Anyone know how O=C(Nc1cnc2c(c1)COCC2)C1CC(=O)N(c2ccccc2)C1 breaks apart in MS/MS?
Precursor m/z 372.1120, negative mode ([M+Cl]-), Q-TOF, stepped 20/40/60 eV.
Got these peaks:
strong (>30%): 231.0778 336.1339
medium (5-30%): 134.0619 173.0713 203.0827
weak (<5%): 157.0775
